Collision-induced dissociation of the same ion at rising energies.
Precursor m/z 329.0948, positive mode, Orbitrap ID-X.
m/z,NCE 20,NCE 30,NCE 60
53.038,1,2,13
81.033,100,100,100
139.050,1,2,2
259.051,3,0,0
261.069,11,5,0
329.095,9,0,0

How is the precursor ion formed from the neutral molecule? [M+H]+. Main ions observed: 261.069 C13H13N2O2S+; 81.033 C5H5O+; 53.038 C4H5+. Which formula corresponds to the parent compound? C17H16N2O3S. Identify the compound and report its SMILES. COc1cccc2sc(N(Cc3ccco3)C(=O)C3CC3)nc12.
